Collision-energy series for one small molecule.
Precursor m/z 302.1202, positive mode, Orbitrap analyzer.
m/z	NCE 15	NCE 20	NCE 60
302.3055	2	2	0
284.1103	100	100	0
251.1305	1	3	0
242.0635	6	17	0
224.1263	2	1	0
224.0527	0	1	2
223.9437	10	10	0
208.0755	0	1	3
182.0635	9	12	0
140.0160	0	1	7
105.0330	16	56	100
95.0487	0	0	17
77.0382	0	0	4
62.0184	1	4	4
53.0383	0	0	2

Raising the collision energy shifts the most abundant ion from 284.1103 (C17H18NOS+) to 105.0330 (C7H5O+).
Q: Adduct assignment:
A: [M+H]+
Q: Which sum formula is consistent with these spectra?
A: C17H19NO2S
Q: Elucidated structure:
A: CC(C)n1cccc(C(O)CC(=O)c2ccccc2)c1=S
